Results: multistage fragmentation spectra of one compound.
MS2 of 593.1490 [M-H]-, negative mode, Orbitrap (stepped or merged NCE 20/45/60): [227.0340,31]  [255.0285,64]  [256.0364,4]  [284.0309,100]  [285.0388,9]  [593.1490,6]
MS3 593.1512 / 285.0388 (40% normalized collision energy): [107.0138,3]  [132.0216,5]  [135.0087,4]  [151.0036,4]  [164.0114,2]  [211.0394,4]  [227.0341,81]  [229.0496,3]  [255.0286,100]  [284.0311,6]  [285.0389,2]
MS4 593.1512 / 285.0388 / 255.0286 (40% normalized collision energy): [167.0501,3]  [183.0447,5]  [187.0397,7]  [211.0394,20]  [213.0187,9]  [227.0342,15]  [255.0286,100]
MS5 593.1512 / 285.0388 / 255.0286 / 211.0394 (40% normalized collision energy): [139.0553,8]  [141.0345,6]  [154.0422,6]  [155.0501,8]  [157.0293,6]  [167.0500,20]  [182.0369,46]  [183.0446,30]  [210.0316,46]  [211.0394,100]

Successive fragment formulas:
C27H29O15-, minus C12H20O9 gives C15H9O6-, minus CH2O gives C14H7O5-, minus CO2 gives C13H7O3-
Question: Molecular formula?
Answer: C27H30O15
Question: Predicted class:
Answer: Phenylpropanoids and polyketides > Flavonoids > Flavonoid glycosides
Question: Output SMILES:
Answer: CC1OC(OC2C(Oc3cc(O)c4c(=O)c(O)c(-c5ccc(O)cc5)oc4c3)OC(CO)C(O)C2O)C(O)C(O)C1O
Question: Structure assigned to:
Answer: kaempferol-7-O-hexosyl(1-2)deoxyhexoside
Question: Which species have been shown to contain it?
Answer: Camellia sinensis
